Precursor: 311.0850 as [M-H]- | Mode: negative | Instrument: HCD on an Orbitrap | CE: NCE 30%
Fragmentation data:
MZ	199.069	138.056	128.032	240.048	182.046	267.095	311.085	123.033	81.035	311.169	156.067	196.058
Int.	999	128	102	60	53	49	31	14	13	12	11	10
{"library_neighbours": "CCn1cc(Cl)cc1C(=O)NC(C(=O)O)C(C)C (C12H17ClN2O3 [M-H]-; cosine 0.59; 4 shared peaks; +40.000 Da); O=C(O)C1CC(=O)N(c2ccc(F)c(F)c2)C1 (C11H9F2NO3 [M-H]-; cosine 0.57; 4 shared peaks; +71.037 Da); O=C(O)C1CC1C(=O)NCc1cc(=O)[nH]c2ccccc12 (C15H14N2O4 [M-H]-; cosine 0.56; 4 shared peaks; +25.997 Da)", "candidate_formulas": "C14H14F2N2O4 (+0.4 ppm), C9H15ClF2N6O2 (+3.1 ppm), C11H21ClN2O4S (+3.9 ppm), C9H14F6N2O3 (+4.5 ppm), C12H19F2O5P (-4.9 ppm); 31 CHNOPSFCl formulas within 5 ppm", "formula": "C14H14F2N2O4", "neutral_losses": "CO2 (carbon dioxide) to 267.095", "groups": "carboxylic acid, amide, benzene ring, aryl fluoride", "smiles": "C1(C(=O)N(C)CC(=O)Nc2cc(F)cc(F)c2)CC1C(=O)O"}
